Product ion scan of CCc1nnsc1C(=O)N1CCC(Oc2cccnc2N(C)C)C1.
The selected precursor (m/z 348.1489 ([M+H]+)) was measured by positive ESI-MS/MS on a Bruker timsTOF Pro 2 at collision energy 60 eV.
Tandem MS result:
| m/z | rel. int. |
|---|---|
| 68.052 | 23 |
| 84.974 | 34 |
| 95.037 | 33 |
| 96.044 | 52 |
| 109.053 | 16 |
| 112.021 | 16 |
| 113.007 | 16 |
| 124.063 | 100 |
| 126.038 | 18 |
| 137.074 | 15 |
| 139.086 | 54 |
| 149.072 | 20 |
